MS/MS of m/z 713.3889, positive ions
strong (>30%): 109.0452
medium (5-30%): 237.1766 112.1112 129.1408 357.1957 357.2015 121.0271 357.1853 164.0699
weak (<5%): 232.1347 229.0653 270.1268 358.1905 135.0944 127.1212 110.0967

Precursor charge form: [2M+H]+
How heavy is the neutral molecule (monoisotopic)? 356.1900
Neutral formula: C21H25FN2O2
List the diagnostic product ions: 109.0452 = fluorobenzyl
rdbe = 10
Substructures: amide, primary amine, benzene ring, piperidine, aryl fluoride
Compound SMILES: CC(N)C1CCCN(C(=O)c2ccccc2OCc2ccc(F)cc2)C1
MS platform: Bruker timsTOF Pro 2
Which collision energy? 60 eV
CCS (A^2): 254.4
